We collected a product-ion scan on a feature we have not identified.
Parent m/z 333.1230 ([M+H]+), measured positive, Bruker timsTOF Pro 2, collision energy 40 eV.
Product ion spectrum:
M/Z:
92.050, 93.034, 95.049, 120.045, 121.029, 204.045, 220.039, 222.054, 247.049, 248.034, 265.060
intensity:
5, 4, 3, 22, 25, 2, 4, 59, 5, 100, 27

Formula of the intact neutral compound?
C15H16F4N2O2
Q: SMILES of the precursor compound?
FC(F)(F)C(F)C(=O)Nc1ccc(C(=O)NC2CCCC2)cc1
